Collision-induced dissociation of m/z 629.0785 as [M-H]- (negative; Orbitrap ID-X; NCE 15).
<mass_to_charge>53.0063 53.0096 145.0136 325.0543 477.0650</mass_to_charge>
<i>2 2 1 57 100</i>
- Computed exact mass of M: 630.0857
- What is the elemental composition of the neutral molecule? C28H22O17
- What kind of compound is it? Phenylpropanoids and polyketides / Depsides and depsidones
- Write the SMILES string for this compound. O=C(O)C1=CC(O)C(O)C(OC(=O)c2cc(O)c(O)c(OC(=O)c3cc(O)c(O)c(OC(=O)c4cc(O)c(O)c(O)c4)c3)c2)C1
